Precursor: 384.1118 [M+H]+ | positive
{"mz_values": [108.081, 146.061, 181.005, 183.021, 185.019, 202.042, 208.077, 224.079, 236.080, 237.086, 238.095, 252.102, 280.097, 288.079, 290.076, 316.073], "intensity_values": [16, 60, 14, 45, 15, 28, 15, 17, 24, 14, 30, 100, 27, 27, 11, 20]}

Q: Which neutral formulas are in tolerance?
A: C20H18ClN3O3 (+2.2 ppm), C10H19ClFN9O2S (-2.5 ppm), C12H22ClF4N3O2S (-3.2 ppm), C14H26Cl2F3NOS (-5.0 ppm); 139 CHNOPSFCl formulas within 10 ppm
Q: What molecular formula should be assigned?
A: C20H18ClN3O3
Q: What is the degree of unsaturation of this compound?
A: 13
Q: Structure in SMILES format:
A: n1ccn(Cc2cccc(NC(=O)Cc3cc(Cl)c4c(c3)OCCO4)c2)c1
Q: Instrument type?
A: Bruker timsTOF Pro 2
Q: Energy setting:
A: 40 eV
Q: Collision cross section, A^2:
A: 198.8
